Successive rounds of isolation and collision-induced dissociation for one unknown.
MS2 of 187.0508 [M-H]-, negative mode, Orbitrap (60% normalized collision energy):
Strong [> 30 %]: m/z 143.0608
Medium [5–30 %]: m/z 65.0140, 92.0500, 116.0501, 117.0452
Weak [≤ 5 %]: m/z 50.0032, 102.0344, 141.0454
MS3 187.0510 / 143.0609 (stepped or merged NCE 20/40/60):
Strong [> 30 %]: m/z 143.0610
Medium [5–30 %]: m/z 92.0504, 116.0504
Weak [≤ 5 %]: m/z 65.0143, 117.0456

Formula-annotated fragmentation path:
C10H7N2O2-, minus CO2 gives C9H7N2-
Q: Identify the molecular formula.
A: C10H8N2O2
Q: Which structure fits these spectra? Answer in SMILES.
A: Nc1c(C(=O)O)cnc2ccccc12
